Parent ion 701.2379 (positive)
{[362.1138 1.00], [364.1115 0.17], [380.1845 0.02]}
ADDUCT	[2M+Na]+
FORMULA	C17H22ClNO4
RDBE	7
INSTRUMENT	Bruker timsTOF Pro 2
COLLISION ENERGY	40 eV
CCS	258.9
